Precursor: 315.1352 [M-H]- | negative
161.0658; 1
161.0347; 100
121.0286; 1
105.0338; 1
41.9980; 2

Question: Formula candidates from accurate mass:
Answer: C9H22ClFN6O3 (-0.4 ppm), C17H20N2O4 (+0.5 ppm), C13H24F3O3P (+3.0 ppm); 23 CHNOPSFCl formulas within 5 ppm
Question: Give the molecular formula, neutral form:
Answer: C17H20N2O4
Question: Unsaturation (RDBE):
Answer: 9
Question: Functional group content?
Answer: ester, benzene ring
Question: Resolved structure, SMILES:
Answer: O=C(CCn1[nH]c(=O)c2ccccc2c1=O)OC1CCCCC1
Question: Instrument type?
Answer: Orbitrap ID-X
Question: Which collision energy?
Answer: NCE 60%
